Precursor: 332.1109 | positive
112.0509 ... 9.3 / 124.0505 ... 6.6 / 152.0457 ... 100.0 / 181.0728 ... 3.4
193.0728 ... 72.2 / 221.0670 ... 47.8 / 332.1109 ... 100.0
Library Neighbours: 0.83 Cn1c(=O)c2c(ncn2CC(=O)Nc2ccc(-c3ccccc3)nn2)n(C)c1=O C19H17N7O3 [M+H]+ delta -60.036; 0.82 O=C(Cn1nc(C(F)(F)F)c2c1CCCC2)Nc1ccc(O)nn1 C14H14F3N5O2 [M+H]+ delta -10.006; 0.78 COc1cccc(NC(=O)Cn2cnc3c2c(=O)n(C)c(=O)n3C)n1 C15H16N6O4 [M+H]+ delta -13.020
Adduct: [M+H]+
Formula: C13H13N7O4
Fragments: 221.0670 C9H9N4O3+, 193.0728 C8H9N4O2+, 152.0457 C6H6N3O2+, 124.0505 C5H6N3O+, 112.0509 C4H6N3O+
Rdbe: 11
Groups: amide; imidazole; pyrimidine
Smiles: Cn1c(=O)c2c(ncn2CC(=O)Nc2ccc(O)nn2)n(C)c1=O
Instrument: Bruker timsTOF Pro 2
Collision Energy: 20 eV
Ccs: 174.7
